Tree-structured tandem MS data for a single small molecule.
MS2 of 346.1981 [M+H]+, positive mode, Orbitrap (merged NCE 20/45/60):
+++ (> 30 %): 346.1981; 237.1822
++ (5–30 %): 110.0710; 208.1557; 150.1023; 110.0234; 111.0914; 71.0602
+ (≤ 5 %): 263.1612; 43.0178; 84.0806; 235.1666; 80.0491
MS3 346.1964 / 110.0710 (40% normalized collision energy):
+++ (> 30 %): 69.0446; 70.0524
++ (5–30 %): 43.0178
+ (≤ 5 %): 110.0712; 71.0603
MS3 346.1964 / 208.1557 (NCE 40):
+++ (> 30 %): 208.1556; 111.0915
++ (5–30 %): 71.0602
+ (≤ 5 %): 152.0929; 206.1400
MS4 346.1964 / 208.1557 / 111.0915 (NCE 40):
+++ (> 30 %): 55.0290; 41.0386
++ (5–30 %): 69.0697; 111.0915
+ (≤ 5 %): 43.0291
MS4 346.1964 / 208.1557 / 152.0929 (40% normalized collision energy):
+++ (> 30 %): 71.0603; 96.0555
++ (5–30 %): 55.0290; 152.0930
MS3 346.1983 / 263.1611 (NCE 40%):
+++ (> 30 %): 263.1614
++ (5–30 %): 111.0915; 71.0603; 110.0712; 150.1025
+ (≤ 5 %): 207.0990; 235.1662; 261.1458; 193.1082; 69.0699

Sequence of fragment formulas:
C16H24N7O2+, minus C6H6N2O2 gives C10H18N5+, minus C4H8 gives C6H10N5+
C16H24N7O2+, minus C4H5NO gives C12H19N6O+
Which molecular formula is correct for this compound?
C16H23N7O2
2D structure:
Cc1oncc1C(=O)NCc1nc(N(C)C)nc(N2CCCCC2)n1
